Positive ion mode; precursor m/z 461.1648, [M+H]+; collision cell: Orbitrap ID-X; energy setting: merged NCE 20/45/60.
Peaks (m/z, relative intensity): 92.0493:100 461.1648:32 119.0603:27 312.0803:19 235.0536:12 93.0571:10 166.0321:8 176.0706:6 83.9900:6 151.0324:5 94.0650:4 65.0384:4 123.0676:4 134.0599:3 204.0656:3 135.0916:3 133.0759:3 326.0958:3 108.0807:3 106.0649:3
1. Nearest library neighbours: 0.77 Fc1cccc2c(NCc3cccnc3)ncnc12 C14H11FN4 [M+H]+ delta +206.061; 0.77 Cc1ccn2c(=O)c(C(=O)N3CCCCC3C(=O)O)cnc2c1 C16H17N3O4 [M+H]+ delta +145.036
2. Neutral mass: 460.1569
3. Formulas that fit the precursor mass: C16H26FN8O3PS (+1.1 ppm), C25H24N4O3S (+1.3 ppm), C28H20F4N2 (+2.7 ppm), C31H25O2P (-3.7 ppm), C27H25ClN2O3 (+4.7 ppm); 143 CHNOPSFCl formulas within 5 ppm
4. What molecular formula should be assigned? C25H24N4O3S
5. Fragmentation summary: 312.0803 C16H14N3O2S+, 119.0603 C7H7N2+, 92.0493 C6H6N+
6. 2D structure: COc1ccc(N2C(=O)C(CC(=O)Nc3cccc(C)c3)N(Cc3ccncc3)C2=S)cc1
